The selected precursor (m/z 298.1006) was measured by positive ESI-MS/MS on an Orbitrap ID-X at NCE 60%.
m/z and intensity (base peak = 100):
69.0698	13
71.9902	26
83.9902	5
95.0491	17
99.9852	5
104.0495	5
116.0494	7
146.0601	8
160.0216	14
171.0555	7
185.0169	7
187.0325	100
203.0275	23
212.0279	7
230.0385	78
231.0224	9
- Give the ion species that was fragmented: [M+H]+
- Uncharged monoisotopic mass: 297.0936
- The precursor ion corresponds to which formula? C16H16N3OS+
- Major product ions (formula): 230.0385 C11H8N3OS+, 203.0275 C10H7N2OS+, 69.0698 C5H9+
- What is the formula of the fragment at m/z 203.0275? C10H7N2OS+
- Which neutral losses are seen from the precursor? C5H8 (isoprene (C5H8)) to 230.0385
- Diagnostic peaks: 69.0698 = prenyl cation
- Which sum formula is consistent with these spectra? C16H15N3OS
- Rings/DBs: 11
- What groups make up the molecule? benzene ring; pyrimidine; prenyl
- Putative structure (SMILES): c1ccccc1-c1nsc2c(=O)n(CC=C(C)C)cnc12
